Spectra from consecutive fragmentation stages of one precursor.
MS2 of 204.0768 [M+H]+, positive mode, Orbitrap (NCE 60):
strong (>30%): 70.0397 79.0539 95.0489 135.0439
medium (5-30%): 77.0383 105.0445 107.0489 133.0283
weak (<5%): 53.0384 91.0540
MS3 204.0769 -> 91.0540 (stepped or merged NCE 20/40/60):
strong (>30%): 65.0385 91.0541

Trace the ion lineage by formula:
C10H10N3O2+ -(C3H3N3O2)-> C7H7+
1. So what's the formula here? C10H9N3O2
2. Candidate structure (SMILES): O=C(O)c1ccccc1Cn1cncn1
